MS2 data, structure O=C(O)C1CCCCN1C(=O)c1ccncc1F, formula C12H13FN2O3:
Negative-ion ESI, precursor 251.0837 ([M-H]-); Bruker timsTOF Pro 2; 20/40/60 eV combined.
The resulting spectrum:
moz = np.array([96.0253,187.0875,251.0834,76.0191,159.0927,158.0486,185.0718,78.0349])
intensity = np.array([1.00,0.50,0.15,0.11,0.04,0.04,0.03,0.03])
annotation = ["C5H3FN-","C11H11N2O-","C12H12FN2O3-","C5H2N-","C10H11N2-","C9H6N2O-","C11H9N2O-","C5H4N-"]
